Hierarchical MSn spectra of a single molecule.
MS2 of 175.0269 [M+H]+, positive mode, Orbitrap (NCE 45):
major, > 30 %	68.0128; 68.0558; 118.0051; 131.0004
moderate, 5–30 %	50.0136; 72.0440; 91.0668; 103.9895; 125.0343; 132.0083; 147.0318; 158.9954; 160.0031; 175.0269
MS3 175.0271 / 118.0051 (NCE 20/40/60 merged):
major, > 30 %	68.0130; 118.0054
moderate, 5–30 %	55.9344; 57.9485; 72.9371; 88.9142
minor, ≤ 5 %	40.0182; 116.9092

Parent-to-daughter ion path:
C6H8ClN2O2+, minus C2H3NO gives C4H5ClNO+
1. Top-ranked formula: C6H7ClN2O2
2. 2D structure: COc1cc(Cl)nnc1OC
3. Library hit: 6-CHLORO-3,4-DIMETHOXYPYRIDAZINE
